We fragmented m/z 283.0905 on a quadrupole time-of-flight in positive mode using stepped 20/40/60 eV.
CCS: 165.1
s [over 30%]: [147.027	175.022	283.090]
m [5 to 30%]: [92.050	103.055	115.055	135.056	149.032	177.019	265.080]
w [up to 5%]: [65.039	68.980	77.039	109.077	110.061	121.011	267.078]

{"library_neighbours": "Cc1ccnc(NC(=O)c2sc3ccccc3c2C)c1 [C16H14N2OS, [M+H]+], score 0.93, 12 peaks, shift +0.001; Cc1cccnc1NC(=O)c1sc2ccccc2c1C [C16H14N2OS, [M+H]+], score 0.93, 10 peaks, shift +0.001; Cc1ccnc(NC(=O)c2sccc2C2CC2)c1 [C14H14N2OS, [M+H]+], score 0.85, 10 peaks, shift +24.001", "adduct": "[M+H]+", "candidate_formulas": "C16H14N2OS (+1.9 ppm), C8H18N4O3S2 (+4.2 ppm), C21H11F (-4.4 ppm), C10H14ClF3N4 (-9.5 ppm); 38 CHNOPSFCl formulas within 10 ppm", "formula": "C16H14N2OS", "fragments": "265.080 C16H13N2S+; 175.022 C10H7OS+; 147.027 C9H7S+; 135.056 C7H7N2O+; 92.050 C6H6N+", "diagnostic_ions": "77.039 = phenyl", "name": "3-methyl-N-(6-methylpyridin-2-yl)-1-benzothiophene-2-carboxamide", "smiles": "Cc1cccc(NC(=O)c2sc3ccccc3c2C)n1"}
